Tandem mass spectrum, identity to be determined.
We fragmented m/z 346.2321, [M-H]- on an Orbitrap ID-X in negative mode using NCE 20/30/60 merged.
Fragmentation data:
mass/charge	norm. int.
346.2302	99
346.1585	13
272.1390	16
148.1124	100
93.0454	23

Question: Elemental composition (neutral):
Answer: C20H33N3S
Question: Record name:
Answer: N-(4-butylphenyl)-N'-(2,2,6,6-tetramethyl-4-piperidinyl)thiourea
Question: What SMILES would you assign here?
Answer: CCCCc1ccc(NC(=S)NC2CC(C)(C)NC(C)(C)C2)cc1
